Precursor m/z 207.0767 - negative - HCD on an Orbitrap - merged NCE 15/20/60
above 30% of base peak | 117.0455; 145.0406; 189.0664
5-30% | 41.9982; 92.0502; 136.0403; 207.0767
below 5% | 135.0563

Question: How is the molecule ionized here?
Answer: [M-H]-
Question: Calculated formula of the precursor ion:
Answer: C10H11N2O3-
Question: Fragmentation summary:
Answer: 189.0664 C10H9N2O2-; 145.0406 C8H5N2O-; 117.0455 C7H5N2-
Question: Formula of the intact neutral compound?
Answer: C10H12N2O3
Question: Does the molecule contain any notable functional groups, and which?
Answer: carboxylic acid; amide; aniline nitrogen; benzene ring
Question: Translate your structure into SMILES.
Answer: CC(NC(=O)c1ccccc1N)C(=O)O
Question: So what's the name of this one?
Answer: Anthraniloylalanin
